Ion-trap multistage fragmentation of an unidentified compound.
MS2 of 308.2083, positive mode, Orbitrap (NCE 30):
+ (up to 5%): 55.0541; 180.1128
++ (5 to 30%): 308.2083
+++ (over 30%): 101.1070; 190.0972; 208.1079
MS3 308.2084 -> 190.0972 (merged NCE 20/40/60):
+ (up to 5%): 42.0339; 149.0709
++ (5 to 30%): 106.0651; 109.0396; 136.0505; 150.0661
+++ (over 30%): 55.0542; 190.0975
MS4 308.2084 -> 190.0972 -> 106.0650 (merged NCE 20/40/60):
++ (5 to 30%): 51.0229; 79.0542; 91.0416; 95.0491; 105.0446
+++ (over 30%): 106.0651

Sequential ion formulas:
C15H26N5O2+ -(C5H14N2O)-> C10H12N3O+ -(C3H4N2O)-> C7H8N+
- Fragmented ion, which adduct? [M+H]+
- Molecular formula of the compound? C15H25N5O2
- Enter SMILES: COc1nccc(C(=O)NCC(C)(C)N2CCN(C)CC2)n1
